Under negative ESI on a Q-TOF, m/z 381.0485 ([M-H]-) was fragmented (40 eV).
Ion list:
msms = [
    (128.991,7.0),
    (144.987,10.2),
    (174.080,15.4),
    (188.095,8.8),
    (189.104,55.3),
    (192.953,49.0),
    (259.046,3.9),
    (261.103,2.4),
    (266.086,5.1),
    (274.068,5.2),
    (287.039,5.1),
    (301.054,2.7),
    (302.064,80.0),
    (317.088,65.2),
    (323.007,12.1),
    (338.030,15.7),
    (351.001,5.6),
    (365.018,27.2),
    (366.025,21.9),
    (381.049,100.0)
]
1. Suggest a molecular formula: C17H16ClFN2O3S
2. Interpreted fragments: 302.064 C16H13FNO2S-, 192.953 C6H3ClFO2S-, 189.104 C11H13N2O-
3. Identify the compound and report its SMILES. CC1CC(=O)N(C)c2ccc(NS(=O)(=O)c3cc(F)cc(Cl)c3)cc21
